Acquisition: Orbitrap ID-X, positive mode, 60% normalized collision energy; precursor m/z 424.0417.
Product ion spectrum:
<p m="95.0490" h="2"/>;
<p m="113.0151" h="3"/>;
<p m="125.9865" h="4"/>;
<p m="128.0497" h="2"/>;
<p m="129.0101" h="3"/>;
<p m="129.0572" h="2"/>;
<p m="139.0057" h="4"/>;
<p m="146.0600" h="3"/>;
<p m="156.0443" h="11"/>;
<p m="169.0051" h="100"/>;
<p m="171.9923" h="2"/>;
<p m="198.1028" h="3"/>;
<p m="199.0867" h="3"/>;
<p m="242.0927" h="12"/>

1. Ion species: [M+H]+
2. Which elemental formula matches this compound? C18H19BrClN3O2
3. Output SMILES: COc1ccc(Cl)cc1C(=O)N1C2CCC1CC(n1cc(Br)cn1)C2
